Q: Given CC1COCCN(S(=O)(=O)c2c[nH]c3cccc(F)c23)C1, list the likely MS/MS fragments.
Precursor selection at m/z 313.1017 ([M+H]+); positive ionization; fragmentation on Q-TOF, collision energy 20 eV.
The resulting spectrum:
98.097:13 114.092:22 116.108:69 135.048:7 136.007:44 150.036:32 178.054:15 198.003:100 241.045:8 249.140:73 271.055:18 313.102:71
